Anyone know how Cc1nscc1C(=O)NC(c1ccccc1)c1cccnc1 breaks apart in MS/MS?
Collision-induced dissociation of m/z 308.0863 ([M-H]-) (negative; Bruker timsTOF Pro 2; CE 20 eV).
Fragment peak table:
- intense, > 30 %: 102.034 [C7H4N-], 209.071 [C13H9N2O-], 308.086 [C17H14N3OS-]
- faint, ≤ 5 %: 98.006 [C4H4NS-], 262.108
Ion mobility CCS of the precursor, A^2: 196.8
